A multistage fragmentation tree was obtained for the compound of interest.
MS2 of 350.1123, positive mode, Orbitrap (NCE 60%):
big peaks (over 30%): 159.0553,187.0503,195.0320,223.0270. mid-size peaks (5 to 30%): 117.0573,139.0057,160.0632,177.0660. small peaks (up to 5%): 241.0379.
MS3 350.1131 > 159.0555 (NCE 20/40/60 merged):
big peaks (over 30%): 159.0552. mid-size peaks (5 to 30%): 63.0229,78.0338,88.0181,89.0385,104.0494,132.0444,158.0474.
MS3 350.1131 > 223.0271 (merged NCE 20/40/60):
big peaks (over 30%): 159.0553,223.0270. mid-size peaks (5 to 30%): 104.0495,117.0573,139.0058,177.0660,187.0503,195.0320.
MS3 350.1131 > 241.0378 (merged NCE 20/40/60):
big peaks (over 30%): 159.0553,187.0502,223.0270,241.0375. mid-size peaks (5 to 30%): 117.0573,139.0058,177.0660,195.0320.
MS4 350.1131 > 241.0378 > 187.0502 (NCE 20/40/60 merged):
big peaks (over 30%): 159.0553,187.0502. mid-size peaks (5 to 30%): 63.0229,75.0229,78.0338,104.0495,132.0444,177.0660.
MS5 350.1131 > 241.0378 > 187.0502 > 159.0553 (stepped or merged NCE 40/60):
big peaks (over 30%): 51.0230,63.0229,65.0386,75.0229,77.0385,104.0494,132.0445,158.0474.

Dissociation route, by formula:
C14H17ClN7O2+ -(C5H10ClN5O)-> C9H7N2O+
C14H17ClN7O2+ -(C4H9N5)-> C10H8ClN2O2+
1. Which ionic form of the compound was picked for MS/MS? [M+H]+
2. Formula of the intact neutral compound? C14H16ClN7O2
3. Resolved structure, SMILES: C1CNC(=O)N1c1cc(C(=O)Nc2nc(N(C)C)n[nH]2)ccc1Cl
